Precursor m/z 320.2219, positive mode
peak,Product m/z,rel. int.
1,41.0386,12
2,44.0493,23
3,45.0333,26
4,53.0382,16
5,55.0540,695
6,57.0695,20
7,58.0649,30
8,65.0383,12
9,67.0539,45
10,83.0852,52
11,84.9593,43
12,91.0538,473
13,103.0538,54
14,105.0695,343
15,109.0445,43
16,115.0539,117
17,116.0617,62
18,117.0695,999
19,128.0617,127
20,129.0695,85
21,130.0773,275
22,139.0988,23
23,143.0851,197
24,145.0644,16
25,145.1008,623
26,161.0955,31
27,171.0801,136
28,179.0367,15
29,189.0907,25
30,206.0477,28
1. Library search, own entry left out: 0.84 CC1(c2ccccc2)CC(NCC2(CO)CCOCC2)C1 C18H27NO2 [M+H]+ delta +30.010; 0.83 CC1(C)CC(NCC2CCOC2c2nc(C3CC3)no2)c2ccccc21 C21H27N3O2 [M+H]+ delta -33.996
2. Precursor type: [M+H]+
3. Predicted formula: C19H29NO3
4. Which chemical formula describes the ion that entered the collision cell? C19H30NO3+
5. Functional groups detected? carboxylic acid, methoxy, secondary amine, benzene ring
6. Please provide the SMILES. COCC(CC(C)C)NCC1CCCc2ccc(C(=O)O)cc21
7. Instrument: Orbitrap ID-X
8. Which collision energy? NCE 60
